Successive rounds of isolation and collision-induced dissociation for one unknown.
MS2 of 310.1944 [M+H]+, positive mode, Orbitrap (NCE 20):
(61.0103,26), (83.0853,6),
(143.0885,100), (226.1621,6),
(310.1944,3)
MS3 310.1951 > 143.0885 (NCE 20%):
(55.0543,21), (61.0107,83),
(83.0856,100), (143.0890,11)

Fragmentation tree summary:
C16H28N3OS+ -(C8H13N3O)-> C8H15S+
Neutral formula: C16H27N3OS. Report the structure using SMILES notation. N(CCSC1CCCCC1)C1(c2noc(C)n2)CCCC1.
